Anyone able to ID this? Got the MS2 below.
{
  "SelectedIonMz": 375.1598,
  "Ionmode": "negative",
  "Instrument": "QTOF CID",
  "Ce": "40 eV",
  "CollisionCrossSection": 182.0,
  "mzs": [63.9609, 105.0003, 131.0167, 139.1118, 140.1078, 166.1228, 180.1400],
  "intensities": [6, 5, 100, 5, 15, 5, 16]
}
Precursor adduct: [M+HCOO]-
Deduce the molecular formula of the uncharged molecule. C15H26N2O4S
What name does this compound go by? N-methyl-2-{4-[2-(1-methylcyclopentyl)acetyl]-1,1-dioxo-1lambda6-thiomorpholin-3-yl}acetamide
Structure, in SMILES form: CNC(=O)CC1CS(=O)(=O)CCN1C(=O)CC1(C)CCCC1
